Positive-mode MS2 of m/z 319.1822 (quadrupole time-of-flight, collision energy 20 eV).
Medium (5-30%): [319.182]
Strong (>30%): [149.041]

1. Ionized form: [M+H]+
2. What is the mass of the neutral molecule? 318.1744
3. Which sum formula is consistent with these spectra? C18H23FN2O2
4. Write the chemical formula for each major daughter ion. 149.041 C9H6FO+
5. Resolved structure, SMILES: c1cc2oc(CNC3CCN(C(=O)CC)CC3C)cc2cc1F
